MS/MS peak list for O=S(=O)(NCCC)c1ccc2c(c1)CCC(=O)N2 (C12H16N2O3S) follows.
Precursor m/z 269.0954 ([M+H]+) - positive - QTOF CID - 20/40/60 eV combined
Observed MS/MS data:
```text
77.039 -> I=9
91.053 -> I=5
101.039 -> I=4
102.046 -> I=5
104.048 -> I=7
104.051 -> I=9
105.056 -> I=6
105.059 -> I=5
108.078 -> I=3
118.066 -> I=10
120.080 -> I=3
122.059 -> I=6
122.062 -> I=8
128.048 -> I=6
128.052 -> I=4
129.055 -> I=7
130.065 -> I=3
146.061 -> I=20
147.068 -> I=53
269.097 -> I=100
```
